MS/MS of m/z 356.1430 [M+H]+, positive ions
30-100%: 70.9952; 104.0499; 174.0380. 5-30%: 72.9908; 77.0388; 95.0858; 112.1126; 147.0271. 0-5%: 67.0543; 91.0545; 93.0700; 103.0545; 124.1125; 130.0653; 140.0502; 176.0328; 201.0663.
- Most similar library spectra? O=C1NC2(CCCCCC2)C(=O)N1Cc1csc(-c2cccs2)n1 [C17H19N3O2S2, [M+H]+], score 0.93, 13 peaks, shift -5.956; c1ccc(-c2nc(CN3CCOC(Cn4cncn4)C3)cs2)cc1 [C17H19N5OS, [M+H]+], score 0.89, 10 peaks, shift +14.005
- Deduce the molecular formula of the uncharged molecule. C19H21N3O2S
- Interpreted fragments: 174.0380 C10H8NS+; 104.0499 C7H6N+; 95.0858 C7H11+
- Any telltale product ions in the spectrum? 77.0388 = phenyl
- Can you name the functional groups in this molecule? imide; urea; benzene ring; thiazole
- Substance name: 6-methyl-3-[(2-phenyl-1,3-thiazol-4-yl)methyl]-1,3-diazaspiro[4.5]decane-2,4-dione
- Structure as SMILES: CC1CCCCC12NC(=O)N(Cc1csc(-c3ccccc3)n1)C2=O
- Instrument: Bruker timsTOF Pro 2
- Which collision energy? 60 eV
- CCS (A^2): 183.8
